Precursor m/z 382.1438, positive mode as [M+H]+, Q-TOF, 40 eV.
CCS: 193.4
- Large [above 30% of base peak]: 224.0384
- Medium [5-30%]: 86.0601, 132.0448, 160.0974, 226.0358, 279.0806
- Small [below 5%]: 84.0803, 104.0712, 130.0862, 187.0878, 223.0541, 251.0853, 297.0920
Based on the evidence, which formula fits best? C17H23N3O5S
Assigned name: 2-({1-[4-(1,1-dioxo-1lambda6,2-thiazolidin-2-yl)benzoyl]azetidin-3-yl}oxy)-N,N-dimethylacetamide
In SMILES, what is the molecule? CN(C)C(=O)COC1CN(C(=O)c2ccc(N3CCCS3(=O)=O)cc2)C1
